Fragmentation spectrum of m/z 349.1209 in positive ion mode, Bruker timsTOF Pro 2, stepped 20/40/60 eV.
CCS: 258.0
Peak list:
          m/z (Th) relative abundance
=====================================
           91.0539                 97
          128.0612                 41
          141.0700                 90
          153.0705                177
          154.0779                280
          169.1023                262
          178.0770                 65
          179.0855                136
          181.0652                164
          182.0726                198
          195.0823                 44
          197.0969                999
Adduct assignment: [M+H]+
neutral_monoisotopic_mass: 348.1144
Best-matching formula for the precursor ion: C17H21N2O4S+
Annotate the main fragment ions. 197.0969 C14H13O+; 182.0726 C13H10O+; 181.0652 C13H9O+; 179.0855 C14H11+; 169.1023 C13H13+; 154.0779 C12H10+; 153.0705 C12H9+; 91.0539 C7H7+
From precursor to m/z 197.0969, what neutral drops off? C3H8N2O3S
Formula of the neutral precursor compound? C17H20N2O4S
Notes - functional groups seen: amide, sulfonamide, benzene ring
SMILES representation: Cc1ccccc1Oc1ccccc1CNC(=O)CNS(C)(=O)=O
